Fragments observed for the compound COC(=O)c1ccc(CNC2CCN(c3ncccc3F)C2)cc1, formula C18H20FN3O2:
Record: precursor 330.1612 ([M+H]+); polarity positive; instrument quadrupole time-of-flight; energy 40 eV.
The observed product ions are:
intense [> 30 %]:
149.0601 [C9H9O2+]	121.0653 [C8H9O+]	165.0827 [C9H10FN2+]
moderate [5–30 %]:
137.0515 [C7H6FN2+]	125.0514 [C6H6FN2+]	163.0669 [C9H8FN2+]	96.0250 [C5H3FN+]	153.0702	123.0356 [C6H4FN2+]	160.0872 [C9H10N3+]	148.0562 [C9H7FN+]	98.0406 [C5H5FN+]	145.0766 [C9H9N2+]
faint [≤ 5 %]:
136.0561 [C8H7FN+]	113.0516 [C5H6FN2+]	139.0677 [C7H8FN2+]	180.0936 [C9H11FN3+]	118.0419	91.0543 [C7H7+]	77.0393
